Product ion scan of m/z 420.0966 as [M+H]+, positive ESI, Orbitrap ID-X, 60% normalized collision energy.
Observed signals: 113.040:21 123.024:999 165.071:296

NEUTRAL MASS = 419.0896
FORMULA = C21H23BrFNO2
FRAGMENTS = 165.071 C10H10FO+; 123.024 C7H4FO+
NAME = bromperidol
SMILES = O=C(CCCN1CCC(O)(c2ccc(Br)cc2)CC1)c1ccc(F)cc1
